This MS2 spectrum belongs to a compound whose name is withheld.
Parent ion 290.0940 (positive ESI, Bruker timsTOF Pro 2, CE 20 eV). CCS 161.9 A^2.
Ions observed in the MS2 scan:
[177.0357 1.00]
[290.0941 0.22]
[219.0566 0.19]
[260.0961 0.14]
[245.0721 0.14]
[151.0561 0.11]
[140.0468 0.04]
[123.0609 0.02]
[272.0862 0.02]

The [M+H]+ assignment implies a neutral mass of 290.0940 - 1.0073 = 289.0867 Da.
Elemental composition C14H12FN3O3 (+1.6 ppm, RDBE 10), picked from 42 formulas within 10 ppm.
Consistent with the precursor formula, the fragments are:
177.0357 C10H6FO2+, loss of C4H7N3O
151.0561 C9H8FO+, loss of C5H5N3O2
Substructure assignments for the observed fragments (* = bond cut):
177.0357 *C(=O)c1oc2ccc(F)cc2c1C
151.0561 *c1oc2ccc(F)cc2c1C
With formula C14H12FN3O3, the structure that explains the spectrum is CCc1nonc1NC(=O)c1oc2ccc(F)cc2c1C.
